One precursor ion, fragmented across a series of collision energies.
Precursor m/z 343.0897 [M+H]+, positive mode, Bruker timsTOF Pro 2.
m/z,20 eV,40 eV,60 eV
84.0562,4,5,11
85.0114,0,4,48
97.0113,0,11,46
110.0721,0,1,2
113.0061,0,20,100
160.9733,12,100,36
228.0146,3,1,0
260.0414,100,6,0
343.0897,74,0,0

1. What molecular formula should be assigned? C13H18N4O3S2
2. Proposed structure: COC1CC(c2nncn2C)N(S(=O)(=O)c2ccc(C)s2)C1
